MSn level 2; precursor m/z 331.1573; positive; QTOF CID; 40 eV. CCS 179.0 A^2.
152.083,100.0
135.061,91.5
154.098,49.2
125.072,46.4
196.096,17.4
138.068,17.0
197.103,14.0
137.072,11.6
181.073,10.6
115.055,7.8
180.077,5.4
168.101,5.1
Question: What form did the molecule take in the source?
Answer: [M+H]+
Question: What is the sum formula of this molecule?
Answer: C17H19FN4O2
Question: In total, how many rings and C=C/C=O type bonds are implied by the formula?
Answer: 10
Question: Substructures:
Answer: urea, benzene ring, pyrazole, aryl fluoride
Question: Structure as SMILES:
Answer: N1(C(=O)NC2CCc3cc(F)ccc32)CCc2c(O)nn(C)c2C1
